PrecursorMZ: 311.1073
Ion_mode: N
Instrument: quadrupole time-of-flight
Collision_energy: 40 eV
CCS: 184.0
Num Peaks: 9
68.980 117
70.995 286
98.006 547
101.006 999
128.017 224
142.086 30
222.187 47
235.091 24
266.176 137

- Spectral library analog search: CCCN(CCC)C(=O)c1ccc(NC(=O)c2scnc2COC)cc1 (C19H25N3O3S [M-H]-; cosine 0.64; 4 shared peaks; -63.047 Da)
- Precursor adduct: [M-H]-
- Theoretical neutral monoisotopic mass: 312.1144
- Chemical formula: C14H20N2O4S
- Fragment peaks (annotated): 142.086 C7H12NO2-; 128.017 C5H6NOS-; 98.006 C4H4NS-; 68.980 C3HS-
- 2D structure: COCc1ncsc1C(=O)NC1(C(=O)O)CCCCCC1
